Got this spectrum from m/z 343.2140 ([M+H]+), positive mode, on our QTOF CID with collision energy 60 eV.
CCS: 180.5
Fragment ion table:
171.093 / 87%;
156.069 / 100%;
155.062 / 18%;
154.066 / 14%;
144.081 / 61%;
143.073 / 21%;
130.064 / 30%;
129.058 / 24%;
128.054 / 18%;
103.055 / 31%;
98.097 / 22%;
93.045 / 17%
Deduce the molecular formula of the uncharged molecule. C19H26N4O2. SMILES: COC1CN(C(=O)NC(C)c2ccccc2-n2cccn2)CCC1C.
